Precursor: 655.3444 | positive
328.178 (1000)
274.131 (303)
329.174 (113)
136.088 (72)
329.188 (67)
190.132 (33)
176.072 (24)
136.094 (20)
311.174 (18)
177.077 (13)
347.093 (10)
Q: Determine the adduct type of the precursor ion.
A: [2M+H]+
Q: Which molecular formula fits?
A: C17H21N5O2
Q: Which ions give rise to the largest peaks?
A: 328.178 C17H22N5O2+, 274.131 C13H16N5O2+, 136.088 C7H10N3+
Q: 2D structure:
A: n1nc2n(c1CCNC(=O)c1ccc(OCC3CC3)nc1)CCC2
Q: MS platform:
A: Bruker timsTOF Pro 2
Q: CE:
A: 40 eV
Q: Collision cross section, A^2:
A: 250.6
